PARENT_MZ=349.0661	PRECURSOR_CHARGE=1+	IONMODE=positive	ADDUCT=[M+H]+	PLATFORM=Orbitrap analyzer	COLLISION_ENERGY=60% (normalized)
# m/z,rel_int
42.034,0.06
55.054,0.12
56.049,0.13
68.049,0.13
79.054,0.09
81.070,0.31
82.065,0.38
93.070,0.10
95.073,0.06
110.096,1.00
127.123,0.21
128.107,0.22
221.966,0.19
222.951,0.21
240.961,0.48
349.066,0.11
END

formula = C15H17BrN4O
class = Benzenoids > Benzene and substituted derivatives > Benzoic acids and derivatives
groups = amide, tertiary amine, benzene ring, piperidine, imidazole, aryl bromide
smiles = O=C(NC1CN2CCC1CC2)c1cc(Br)cc2[nH]cnc12
